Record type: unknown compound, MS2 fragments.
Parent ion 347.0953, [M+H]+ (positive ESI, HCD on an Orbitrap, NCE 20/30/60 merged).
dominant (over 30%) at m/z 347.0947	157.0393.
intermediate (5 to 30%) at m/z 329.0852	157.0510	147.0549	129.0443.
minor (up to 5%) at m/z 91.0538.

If [M+H]+ is correct, the neutral compound is 347.0953 - 1.0073 = 346.0880 Da.
How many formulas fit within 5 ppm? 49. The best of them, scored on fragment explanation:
C11H10N10O4 -1.8 ppm, 100%
C19H14N4OS -2.3 ppm, 100%
C13H13F3N4O4 -2.5 ppm, 100%
Fragment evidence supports C19H14N4OS and C11H10N10O4 equally; accepted formula C19H14N4OS at -2.3 ppm with RDBE 15.
Proposed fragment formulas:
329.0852 C19H13N4S+, loss of water (H2O)
157.0393 C9H5N2O+, loss of C10H10N2S
129.0443 C8H5N2+, loss of C11H10N2OS
The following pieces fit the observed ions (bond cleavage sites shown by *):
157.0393 *C(=O)c1ccc2nccnc2c1
129.0443 *c1ccc2nccnc2c1
We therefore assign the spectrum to Cc1nc(-c2ccccc2NC(=O)c2ccc3nccnc3c2)cs1, a compound of formula C19H14N4OS.
